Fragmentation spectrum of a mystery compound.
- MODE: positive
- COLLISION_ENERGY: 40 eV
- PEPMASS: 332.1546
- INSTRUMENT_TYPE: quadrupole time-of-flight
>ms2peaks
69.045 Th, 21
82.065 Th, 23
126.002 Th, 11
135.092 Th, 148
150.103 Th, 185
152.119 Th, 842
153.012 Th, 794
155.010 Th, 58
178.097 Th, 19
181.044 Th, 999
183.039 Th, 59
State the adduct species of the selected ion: [M+H]+
Top-ranked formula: C16H21N5OS
Predicted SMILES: O=C(Nc1nc(C2CCC2)cs1)N1CCC(c2ncc[nH]2)CC1
